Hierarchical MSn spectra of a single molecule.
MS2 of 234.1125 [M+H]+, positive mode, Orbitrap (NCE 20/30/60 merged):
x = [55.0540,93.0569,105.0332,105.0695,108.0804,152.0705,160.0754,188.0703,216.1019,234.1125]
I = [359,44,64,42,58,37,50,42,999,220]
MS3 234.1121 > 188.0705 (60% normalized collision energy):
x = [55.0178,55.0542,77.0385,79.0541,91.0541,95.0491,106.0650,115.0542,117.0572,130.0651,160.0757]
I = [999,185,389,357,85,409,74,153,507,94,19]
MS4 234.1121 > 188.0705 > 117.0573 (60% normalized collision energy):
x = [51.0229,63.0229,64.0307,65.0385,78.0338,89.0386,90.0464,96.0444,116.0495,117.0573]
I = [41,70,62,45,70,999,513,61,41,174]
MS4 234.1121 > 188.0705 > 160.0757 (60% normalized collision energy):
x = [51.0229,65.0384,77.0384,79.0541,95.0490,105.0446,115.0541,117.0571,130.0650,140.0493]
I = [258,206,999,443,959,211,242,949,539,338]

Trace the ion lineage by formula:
C13H16NO3+ -(C2H6O)-> C11H10NO2+ -(C3H3O2)-> C8H7N+
C13H16NO3+ -(C2H6O)-> C11H10NO2+ -(CO)-> C10H10NO+
Neutral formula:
C13H15NO3
Library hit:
3-[(cyclobutylcarbonyl)amino]-4-methylbenzoic acid
Enter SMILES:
Cc1ccc(C(=O)O)cc1NC(=O)C1CCC1
